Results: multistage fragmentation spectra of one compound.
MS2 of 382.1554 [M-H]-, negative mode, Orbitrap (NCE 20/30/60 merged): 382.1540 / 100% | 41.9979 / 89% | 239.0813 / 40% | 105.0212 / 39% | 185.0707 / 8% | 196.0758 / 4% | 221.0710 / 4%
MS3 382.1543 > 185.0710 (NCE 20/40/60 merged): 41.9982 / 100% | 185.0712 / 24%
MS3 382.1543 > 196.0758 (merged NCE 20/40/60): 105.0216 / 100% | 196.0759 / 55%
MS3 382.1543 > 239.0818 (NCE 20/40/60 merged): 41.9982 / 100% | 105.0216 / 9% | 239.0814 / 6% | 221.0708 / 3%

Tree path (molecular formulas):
C24H20N3O2- -(C13H11NO)-> C11H9N2O-
C24H20N3O2- -(C11H10N2O)-> C13H10NO-
C24H20N3O2- -(C10H9N)-> C14H11N2O2-
{"formula": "C24H21N3O2", "smiles": "O=C(NCCc1c[nH]c2ccccc12)c1cc2occc2n1Cc1ccccc1"}
